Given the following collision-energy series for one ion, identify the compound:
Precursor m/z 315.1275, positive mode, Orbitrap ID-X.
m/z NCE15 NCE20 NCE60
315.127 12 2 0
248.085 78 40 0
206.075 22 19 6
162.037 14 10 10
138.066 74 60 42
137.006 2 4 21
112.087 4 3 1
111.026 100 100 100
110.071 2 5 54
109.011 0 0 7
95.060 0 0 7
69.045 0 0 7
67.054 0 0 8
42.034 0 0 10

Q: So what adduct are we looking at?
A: [M+H]+
Q: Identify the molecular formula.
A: C16H18N4OS
Q: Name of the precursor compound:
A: EiM08-39301
Q: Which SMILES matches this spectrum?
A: Cc1n[nH]c(C)c1NC(=O)CC(c1ccsc1)n1cccc1
